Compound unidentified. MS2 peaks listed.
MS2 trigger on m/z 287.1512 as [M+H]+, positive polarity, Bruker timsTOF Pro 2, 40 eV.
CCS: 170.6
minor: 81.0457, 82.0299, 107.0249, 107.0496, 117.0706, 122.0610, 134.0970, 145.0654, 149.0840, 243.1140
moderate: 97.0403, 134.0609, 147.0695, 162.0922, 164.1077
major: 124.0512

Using [M+H]+, the arithmetic 287.1512 - 1.0073 gives 286.1439 Da for M.
Mass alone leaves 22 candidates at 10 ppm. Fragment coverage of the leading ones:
C12H19FN4O3 -0.7 ppm, 100%
C15H18N4O2 +3.3 ppm, 100%
C8H15FN10O +8.7 ppm, 100%
Result: C15H18N4O2 (+3.3 ppm, RDBE 9). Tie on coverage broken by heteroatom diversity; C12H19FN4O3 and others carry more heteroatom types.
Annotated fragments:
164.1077 C10H14NO+, loss of C5H5N3O
162.0922 C10H12NO+, loss of C5H7N3O
134.0970 C9H12N+, loss of C6H7N3O2
134.0609 C8H8NO+, loss of C7H11N3O
124.0512 C5H6N3O+, loss of C10H13NO
Annotated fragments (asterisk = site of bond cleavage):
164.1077 *N1CC(C)Oc2cc(C)ccc21
162.0922 *N1CC(C)Oc2cc(C)ccc21
124.0512 *C(=O)c1cnn(C)c1N
This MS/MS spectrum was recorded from c1c(C)ccc2c1OC(C)CN2C(=O)c1cnn(C)c1N, which has the formula C15H18N4O2.
Be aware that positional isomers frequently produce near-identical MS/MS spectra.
